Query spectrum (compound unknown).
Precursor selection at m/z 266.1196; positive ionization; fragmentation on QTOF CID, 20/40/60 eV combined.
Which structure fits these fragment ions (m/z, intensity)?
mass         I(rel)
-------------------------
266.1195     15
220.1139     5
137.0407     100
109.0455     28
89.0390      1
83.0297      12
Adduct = [M+H]+
Neutral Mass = 265.1114
Fragments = 220.1139 C13H15FNO+; 137.0407 C8H6FO+; 109.0455 C7H6F+
Formula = C14H16FNO3
Name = 1-(2-fluoro-4-methylbenzoyl)-3-methylpyrrolidine-3-carboxylic acid
Smiles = Cc1ccc(C(=O)N2CCC(C)(C(=O)O)C2)c(F)c1
